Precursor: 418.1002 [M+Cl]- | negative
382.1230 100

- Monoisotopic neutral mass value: 383.1304
- Based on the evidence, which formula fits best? C20H21N3O3S
- Main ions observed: 382.1230 C20H20N3O3S-
- Give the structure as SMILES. Cc1ccc(C(=O)N2CCC(N=C3NS(=O)(=O)c4ccccc43)CC2)cc1
- Instrument: Orbitrap ID-X
- CE: NCE 20%
